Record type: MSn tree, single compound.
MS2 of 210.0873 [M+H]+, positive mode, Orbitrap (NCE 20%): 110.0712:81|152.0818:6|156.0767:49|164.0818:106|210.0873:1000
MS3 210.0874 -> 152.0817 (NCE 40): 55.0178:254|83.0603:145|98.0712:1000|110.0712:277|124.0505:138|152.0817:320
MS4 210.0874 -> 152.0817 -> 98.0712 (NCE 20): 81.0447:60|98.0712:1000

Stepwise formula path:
C9H12N3O3+ -(C2H2O2)-> C7H10N3O+ -(C3H2O)-> C4H8N3+
FORMULA: C9H11N3O3
SMILES: Cc1cc2n(n1)CCC(=O)N2CC(=O)O
NAME: 2-{2-methyl-5-oxo-4H,5H,6H,7H-pyrazolo[1,5-a]pyrimidin-4-yl}acetic acid
